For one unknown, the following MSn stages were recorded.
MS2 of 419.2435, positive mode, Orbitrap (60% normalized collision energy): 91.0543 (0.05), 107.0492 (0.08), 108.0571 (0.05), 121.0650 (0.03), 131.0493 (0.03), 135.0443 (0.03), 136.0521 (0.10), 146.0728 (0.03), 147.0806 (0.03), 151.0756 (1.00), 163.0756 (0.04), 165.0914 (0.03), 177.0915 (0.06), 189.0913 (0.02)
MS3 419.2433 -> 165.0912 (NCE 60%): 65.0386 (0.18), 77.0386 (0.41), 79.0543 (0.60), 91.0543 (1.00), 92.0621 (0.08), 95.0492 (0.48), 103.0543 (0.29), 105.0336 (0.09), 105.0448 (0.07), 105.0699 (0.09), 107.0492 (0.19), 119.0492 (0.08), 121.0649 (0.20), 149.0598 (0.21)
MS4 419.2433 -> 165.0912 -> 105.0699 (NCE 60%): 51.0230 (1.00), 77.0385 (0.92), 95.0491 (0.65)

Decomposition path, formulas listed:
C24H35O6+ -(C14H22O4)-> C10H13O2+ -(C2H4O2)-> C8H9+
Question: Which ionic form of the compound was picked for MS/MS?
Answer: [M+H]+
Question: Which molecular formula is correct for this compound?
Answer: C24H34O6
Question: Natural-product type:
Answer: Shikimates and Phenylpropanoids / Lignans / Dibenzylbutane lignans
Question: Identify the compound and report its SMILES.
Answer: COCC(Cc1ccc(OC)c(OC)c1)C(COC)Cc1ccc(OC)c(OC)c1
Question: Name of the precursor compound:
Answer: Phyllanthin
